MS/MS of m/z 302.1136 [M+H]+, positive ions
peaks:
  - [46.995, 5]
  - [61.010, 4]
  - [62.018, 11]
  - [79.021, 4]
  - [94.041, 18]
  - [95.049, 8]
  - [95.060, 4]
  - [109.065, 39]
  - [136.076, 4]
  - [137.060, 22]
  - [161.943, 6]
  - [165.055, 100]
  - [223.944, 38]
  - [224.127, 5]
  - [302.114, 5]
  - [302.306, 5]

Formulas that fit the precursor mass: C15H15N3O4 (+0.2 ppm), C8H12F5N7 (-3.7 ppm), C10H24ClN3OS2 (+4.6 ppm), C16H16FN3S (+4.7 ppm); 18 CHNOPSFCl formulas within 5 ppm. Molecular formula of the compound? C15H15N3O4. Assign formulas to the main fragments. 165.055 C9H9O3+, 137.060 C8H9O2+, 109.065 C7H9O+, 95.049 C6H7O+, 94.041 C6H6O+. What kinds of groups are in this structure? carboxylic acid; amide; methoxy; benzene ring; pyrimidine. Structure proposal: COc1ccc(C(NC(=O)c2cc(C)ncn2)C(=O)O)cc1. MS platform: Orbitrap ID-X. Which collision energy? merged NCE 15/20/60.
